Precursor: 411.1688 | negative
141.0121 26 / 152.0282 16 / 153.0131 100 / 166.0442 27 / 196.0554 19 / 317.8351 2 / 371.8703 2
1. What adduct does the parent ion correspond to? [M+HCOO]-
2. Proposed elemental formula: C19H27ClN2O3
3. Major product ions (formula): 166.0442 C9H9ClN-, 153.0131 C8H6ClO-, 141.0121 C7H6ClO-
4. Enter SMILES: CC1(C)CC(CNC(=O)N2CCOC(c3cccc(Cl)c3)C2)CCO1
5. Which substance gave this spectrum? 2-(3-chlorophenyl)-N-[(2,2-dimethyloxan-4-yl)methyl]morpholine-4-carboxamide
6. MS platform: Bruker timsTOF Pro 2
7. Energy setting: 60 eV
8. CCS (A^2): 203.2
